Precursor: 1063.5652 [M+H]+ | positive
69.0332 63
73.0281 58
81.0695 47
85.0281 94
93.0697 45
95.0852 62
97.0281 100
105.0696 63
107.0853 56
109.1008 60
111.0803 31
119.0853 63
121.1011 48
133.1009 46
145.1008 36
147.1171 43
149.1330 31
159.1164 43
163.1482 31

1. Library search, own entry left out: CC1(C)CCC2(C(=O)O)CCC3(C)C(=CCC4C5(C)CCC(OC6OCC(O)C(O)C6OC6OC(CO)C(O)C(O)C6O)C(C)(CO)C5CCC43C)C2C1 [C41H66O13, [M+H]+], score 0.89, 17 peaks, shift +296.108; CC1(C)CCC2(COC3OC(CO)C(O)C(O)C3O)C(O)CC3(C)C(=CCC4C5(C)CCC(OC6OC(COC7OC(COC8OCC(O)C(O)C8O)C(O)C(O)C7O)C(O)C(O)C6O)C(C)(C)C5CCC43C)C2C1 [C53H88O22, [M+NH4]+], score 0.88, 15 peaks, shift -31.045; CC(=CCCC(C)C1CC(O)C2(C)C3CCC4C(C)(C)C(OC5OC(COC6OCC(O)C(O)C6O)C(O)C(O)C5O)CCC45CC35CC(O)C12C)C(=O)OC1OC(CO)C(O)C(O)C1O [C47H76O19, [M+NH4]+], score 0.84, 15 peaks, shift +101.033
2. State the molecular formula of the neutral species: C52H86O22
3. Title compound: desglucoanagalloside B
4. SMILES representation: CC1(C)CCC23COC4(CCC5C6(C)CCC(OC7OCC(OC8OC(CO)C(O)C(O)C8OC8OCC(O)C(O)C8O)C(O)C7OC7OC(CO)C(O)C(O)C7O)C(C)(CO)C6CCC5(C)C4(C)CC2O)C3C1
5. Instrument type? Orbitrap ID-X
6. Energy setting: 60% (normalized)
